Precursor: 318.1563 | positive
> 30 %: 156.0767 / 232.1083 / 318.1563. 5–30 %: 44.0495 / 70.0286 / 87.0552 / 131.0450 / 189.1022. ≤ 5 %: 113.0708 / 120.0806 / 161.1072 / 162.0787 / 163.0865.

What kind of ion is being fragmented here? [M+H]+
Composition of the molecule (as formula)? C15H19N5O3
Main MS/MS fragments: 232.1083 C12H14N3O2+, 189.1022 C11H13N2O+, 163.0865 C9H11N2O+, 156.0767 C6H10N3O2+, 113.0708 C5H9N2O+, 87.0552 C3H7N2O+, 70.0286 C3H4NO+, 44.0495 C2H6N+
Anyone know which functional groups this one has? imide; urea; furan; pyrazole
Identify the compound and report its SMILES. Cc1nn(CCNC(=O)N2CCNC2=O)c(C)c1-c1ccco1
Instrument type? Orbitrap ID-X
CE: stepped or merged NCE 20/30/60
